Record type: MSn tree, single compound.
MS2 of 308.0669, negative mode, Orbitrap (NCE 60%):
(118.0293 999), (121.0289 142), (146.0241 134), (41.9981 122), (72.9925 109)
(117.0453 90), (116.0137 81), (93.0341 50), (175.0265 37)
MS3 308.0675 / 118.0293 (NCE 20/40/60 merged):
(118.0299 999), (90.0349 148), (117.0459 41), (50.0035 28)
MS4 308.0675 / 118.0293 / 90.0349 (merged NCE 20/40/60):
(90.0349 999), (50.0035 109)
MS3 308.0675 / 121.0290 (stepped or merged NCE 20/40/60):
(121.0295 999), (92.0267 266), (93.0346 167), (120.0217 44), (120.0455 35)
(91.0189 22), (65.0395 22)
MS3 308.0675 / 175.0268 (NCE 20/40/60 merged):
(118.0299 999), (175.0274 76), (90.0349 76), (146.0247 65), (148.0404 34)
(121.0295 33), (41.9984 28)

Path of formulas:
C16H10N3O4-, minus C9H6N2O3 gives C7H4NO-, minus CO gives C6H4N-
C16H10N3O4-, minus C9H5N3O2 gives C7H5O2-
- Note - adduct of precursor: [M-H]-
- Molecular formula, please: C16H11N3O4
- Best-matching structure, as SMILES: o1nc(-c2ccccn2)cc1NC(=O)c1ccc2c(c1)OCO2
- Name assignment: N-[3-(PYRIDIN-2-YL)-1,2-OXAZOL-5-YL]-2H-1,3-BENZODIOXOLE-5-CARBOXAMIDE
